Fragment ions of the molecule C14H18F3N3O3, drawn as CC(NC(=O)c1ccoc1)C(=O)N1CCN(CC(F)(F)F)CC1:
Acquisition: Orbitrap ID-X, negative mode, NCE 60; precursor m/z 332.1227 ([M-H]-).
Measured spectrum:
MAJOR (> 30 %) at m/z 41.998 [CNO-], 67.018 [C4H3O-], 108.045 [C6H6NO-], 136.040 [C7H6NO2-], 68.995 [CF3-].
